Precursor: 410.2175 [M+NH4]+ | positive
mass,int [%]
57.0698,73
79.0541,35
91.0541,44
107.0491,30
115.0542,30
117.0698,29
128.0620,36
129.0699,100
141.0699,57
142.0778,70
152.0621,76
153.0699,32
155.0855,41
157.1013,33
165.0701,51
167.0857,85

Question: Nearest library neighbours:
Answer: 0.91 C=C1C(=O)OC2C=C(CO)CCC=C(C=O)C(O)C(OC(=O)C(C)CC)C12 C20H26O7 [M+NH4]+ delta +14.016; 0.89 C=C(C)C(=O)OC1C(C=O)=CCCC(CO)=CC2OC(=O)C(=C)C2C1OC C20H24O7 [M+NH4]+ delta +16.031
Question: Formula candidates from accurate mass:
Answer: C17H33ClN4S2 (+0.4 ppm), C21H28O7 (+0.4 ppm), C22H27ClF2N2 (+1.5 ppm), C18H29FO8 (-2.5 ppm), C13H26FN8O3P (-3.3 ppm); 48 CHNOPSFCl formulas within 5 ppm
Question: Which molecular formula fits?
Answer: C21H28O7
Question: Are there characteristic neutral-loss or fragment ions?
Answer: 57.0698 = butyl cation
Question: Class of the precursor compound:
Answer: Terpene lactones
Question: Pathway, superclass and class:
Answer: Terpenoids > Sesquiterpenoids > Germacrane sesquiterpenoids
Question: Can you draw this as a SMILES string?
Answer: C=C1C(=O)OC2C=C(CO)CCC=C(C=O)C(OC)C(OC(=O)C(C)CC)C12
Question: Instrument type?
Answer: Orbitrap ID-X
Question: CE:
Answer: 60% (normalized)
